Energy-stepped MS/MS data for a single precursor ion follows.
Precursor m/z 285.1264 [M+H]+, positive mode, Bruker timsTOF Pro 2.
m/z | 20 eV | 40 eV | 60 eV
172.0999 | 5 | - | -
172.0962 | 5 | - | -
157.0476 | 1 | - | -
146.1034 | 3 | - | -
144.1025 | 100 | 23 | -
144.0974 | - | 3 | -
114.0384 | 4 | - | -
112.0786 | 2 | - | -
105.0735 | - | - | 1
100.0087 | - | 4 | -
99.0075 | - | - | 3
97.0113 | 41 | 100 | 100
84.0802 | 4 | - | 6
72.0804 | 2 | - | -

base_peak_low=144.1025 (C7H14NO2+); base_peak_high=97.0113 (C5H5S+)
Fragments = 144.1025 C7H14NO2+, 97.0113 C5H5S+
Formula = C13H20N2O3S
Smiles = COCC(=O)NC(C(=O)NCc1ccsc1)C(C)C
